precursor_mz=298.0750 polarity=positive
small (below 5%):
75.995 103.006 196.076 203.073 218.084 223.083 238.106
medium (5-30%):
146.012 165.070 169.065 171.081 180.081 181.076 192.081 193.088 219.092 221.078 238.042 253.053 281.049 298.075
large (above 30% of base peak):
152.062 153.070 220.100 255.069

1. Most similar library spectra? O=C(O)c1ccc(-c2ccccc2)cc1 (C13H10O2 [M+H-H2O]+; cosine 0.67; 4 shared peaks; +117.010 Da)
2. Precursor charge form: [M+H]+
3. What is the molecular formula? C16H12ClN3O
4. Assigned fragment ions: 255.069 C15H12ClN2+; 153.070 C12H9+; 152.062 C12H8+
5. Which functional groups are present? benzene ring, pyrimidine, aryl chloride
6. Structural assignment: Nc1nc(=O)n(-c2cccc(-c3ccccc3)c2)cc1Cl
7. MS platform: Orbitrap ID-X
8. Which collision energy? NCE 60%
